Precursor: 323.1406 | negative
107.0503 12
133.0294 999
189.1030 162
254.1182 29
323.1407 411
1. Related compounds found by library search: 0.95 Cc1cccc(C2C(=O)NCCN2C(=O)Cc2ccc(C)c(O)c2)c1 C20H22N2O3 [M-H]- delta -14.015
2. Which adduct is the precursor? [M-H]-
3. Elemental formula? C19H20N2O3
4. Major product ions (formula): 189.1030 C11H13N2O-, 133.0294 C8H5O2-
5. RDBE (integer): 11
6. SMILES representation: Cc1ccccc1C1C(=O)NCCN1C(=O)Cc1cccc(O)c1
7. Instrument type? Bruker timsTOF Pro 2
8. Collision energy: 20 eV
9. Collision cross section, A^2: 181.5
